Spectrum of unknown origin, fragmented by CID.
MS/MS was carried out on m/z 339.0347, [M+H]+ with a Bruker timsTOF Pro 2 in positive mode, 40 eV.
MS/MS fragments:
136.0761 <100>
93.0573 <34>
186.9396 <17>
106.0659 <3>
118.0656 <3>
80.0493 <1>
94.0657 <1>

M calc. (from [M+H]+): 339.0347 - 1.0073 = 338.0274 Da
Allowing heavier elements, C14H15BrN2O3 fits at +2.4 ppm (RDBE 8).
Going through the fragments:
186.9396 C6H4BrO2+, loss of C8H12N2O
136.0761 C8H10NO+, loss of C6H6BrNO2
106.0659 C7H8N+, loss of C7H8BrNO3
93.0573 C6H7N+, loss of C8H9BrNO3
Parts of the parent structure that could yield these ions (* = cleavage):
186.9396 *C(=O)c1oc(Br)cc1C
136.0761 *C(CO)Cc1ccncc1
106.0659 *C(*)Cc1ccncc1
93.0573 *Cc1ccncc1
Assigned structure O=C(NC(CO)Cc1ccncc1)c1oc(Br)cc1C; molecular formula C14H15BrN2O3.
